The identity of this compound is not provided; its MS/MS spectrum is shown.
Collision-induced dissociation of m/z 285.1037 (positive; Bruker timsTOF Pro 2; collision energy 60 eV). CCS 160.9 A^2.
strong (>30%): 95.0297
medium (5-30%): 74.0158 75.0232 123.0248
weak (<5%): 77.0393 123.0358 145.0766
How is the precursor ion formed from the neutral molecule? [M+H]+
Enter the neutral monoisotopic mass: 284.0961
Identify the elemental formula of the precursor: C16H14FN2O2+
Peak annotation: 123.0248 C7H4FO+, 95.0297 C6H4F+, 75.0232 C6H3+
The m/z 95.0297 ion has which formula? C6H4F+
What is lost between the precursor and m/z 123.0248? C9H10N2O
Which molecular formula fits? C16H13FN2O2
Rings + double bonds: 11
Does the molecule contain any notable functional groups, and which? amide, lactam, benzene ring, aryl fluoride
Which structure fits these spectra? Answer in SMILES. O=C1NCCN(C(=O)c2ccc(F)cc2)c2ccccc21
